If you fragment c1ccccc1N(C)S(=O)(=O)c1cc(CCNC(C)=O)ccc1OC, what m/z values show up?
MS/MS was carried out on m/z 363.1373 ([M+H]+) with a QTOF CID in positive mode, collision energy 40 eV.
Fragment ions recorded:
strong (>30%): 106.065 [C7H8N+] 107.073 [C7H9N+]
medium (5-30%): 208.113
weak (<5%): 77.038 [C6H5+] 122.060 123.068 135.081 [C9H11O+] 225.115
